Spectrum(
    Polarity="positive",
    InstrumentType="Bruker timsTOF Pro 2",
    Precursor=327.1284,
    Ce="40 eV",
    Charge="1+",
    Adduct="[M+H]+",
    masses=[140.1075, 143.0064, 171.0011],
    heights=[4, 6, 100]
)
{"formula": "C16H20ClFN2O2", "fragments": "171.0011 C8H5ClFO+, 143.0064 C7H5ClF+, 140.1075 C8H14NO+", "smiles": "Cc1ccc(C(=O)N2CCC3(CC2)CNCCO3)c(F)c1Cl"}
